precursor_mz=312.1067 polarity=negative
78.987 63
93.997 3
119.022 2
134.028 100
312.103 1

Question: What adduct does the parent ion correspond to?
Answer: [M-H]-
Question: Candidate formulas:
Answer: C18H19NO2S (+1.0 ppm), C13H14F3N5O (-3.4 ppm), C15H21Cl2N3 (+8.7 ppm), C14H15N7S (+9.6 ppm); 42 CHNOPSFCl formulas within 10 ppm
Question: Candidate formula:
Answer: C18H19NO2S
Question: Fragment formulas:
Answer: 134.028 C4H8NO2S-; 93.997 CH4NO2S-; 78.987 CH3O2S-
Question: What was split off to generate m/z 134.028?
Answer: C14H10
Question: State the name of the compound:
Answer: N-({tetracyclo[6.6.2.0^{2,7}.0^{9,14}]hexadeca-2,4,6,9,11,13-hexaen-15-yl}methyl)methanesulfonamide
Question: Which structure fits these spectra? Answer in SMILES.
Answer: CS(=O)(=O)NCC1CC2c3ccccc3C1c1ccccc12
Question: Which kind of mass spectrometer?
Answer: Bruker timsTOF Pro 2
Question: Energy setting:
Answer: 40 eV
Question: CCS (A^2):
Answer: 179.3
